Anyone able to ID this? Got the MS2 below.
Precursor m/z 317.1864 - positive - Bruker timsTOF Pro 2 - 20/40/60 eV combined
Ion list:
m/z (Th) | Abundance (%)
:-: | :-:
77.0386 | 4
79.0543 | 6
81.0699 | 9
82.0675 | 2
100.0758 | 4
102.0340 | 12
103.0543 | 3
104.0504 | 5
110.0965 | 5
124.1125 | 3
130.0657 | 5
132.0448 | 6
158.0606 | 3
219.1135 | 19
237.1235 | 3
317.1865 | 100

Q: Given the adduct [M+H]+, what is the neutral mass? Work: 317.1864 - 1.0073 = 316.1791 Da.
24 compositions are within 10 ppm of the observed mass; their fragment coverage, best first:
C18H24N2O3 +1.4 ppm, 97%
C14H20N8O +9.9 ppm, 94%
C11H24N8OS -0.8 ppm, 68%
C11H21FN8O2 +6.2 ppm, 68%
C13H25ClN6O +4.1 ppm, 59%
C14H20N8O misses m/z 237.1235; C18H24N2O3 gets it as C12H17N2O3+.
Most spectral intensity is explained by C18H24N2O3; it sits at +1.4 ppm with RDBE 8.
Assign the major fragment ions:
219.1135 C12H15N2O2+, loss of C6H10O
132.0448 C8H6NO+, loss of C10H19NO2
130.0657 C9H8N+, loss of C9H17NO3
110.0965 C7H12N+, loss of C11H13NO3
104.0504 C7H6N+, loss of C11H19NO3
102.0340 C7H4N+, loss of C11H21NO3
81.0699 C6H9+, loss of C12H16N2O3
79.0543 C6H7+, loss of C12H18N2O3
77.0386 C6H5+, loss of C12H20N2O3; phenyl
Compound: N#Cc1ccc(OCC(O)CN2CCOCC3(CCC3)C2)cc1; Formula: C18H24N2O3
